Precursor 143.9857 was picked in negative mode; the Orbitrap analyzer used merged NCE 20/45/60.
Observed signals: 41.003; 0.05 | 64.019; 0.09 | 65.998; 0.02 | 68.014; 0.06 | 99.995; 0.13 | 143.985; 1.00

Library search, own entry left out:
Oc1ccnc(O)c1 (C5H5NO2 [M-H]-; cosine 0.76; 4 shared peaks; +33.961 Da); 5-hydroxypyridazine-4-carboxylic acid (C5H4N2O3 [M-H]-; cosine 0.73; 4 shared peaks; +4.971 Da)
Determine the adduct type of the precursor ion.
[M-H]-
Neutral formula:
C5H4ClNO2
Composition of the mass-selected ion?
C5H3ClNO2-
Which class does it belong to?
Pyridines and derivatives / Hydropyridines
Structure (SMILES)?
c1(=O)cc(O)c(Cl)c[nH]1
What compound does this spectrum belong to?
Gimeracil
